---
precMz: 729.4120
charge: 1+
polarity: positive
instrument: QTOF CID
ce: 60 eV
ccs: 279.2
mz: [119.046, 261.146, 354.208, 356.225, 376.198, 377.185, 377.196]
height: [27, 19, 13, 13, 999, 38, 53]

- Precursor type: [2M+Na]+
- Best-fit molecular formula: C21H27N3O2
- Precursor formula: C42H54N6NaO4+
- Functional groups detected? amide; tertiary amine; benzene ring; piperazine
- Propose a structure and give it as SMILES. CCOc1ccccc1NC(=O)CN1CCN(Cc2ccccc2)CC1
